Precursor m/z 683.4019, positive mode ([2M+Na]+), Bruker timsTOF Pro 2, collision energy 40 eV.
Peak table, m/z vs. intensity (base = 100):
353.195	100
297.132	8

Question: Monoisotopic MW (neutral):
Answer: 330.2056
Question: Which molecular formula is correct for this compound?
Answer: C18H26N4O2
Question: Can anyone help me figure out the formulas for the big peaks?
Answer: 353.195 C18H26N4NaO2+, 297.132 C14H18N4NaO2+
Question: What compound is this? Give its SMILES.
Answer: COc1ccc(CC(C)CNC(=O)c2cn(C(C)(C)C)nn2)cc1
